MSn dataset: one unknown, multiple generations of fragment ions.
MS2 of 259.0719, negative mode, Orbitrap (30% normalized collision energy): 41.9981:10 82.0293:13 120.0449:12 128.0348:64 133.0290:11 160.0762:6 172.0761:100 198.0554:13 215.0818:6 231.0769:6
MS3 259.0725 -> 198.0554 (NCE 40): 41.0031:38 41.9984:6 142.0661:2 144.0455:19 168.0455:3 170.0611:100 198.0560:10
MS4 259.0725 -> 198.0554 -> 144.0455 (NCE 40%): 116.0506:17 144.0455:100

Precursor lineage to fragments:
C13H11N2O4- -(CH3NO2)-> C12H8NO2- -(C3H2O)-> C9H6NO-
ADDUCT	[M-H]-
FORMULA	C13H12N2O4
SMILES	O=C1CCC(N2C(=O)c3ccccc3C2O)C(=O)N1
